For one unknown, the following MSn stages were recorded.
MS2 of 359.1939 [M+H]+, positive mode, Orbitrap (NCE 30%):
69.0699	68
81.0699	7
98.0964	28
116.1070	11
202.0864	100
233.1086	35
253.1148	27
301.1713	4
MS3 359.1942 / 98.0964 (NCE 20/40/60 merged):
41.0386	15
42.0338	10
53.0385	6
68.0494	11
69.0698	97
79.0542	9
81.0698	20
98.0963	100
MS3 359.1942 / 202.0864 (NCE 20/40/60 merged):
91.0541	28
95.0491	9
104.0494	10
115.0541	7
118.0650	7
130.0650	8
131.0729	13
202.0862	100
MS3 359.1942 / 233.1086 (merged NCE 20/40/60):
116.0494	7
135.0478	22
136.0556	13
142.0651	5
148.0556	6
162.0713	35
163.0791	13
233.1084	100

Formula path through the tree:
C18H26F3N2O2+, minus C12H14F3NO2 gives C6H12N+
C18H26F3N2O2+, minus C5H12F2O gives C13H14FN2O+
{"formula": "C18H25F3N2O2", "smiles": "CC(CCNC(=O)N1CC(C(C)(C)O)C1)c1cccc(C(F)(F)F)c1"}
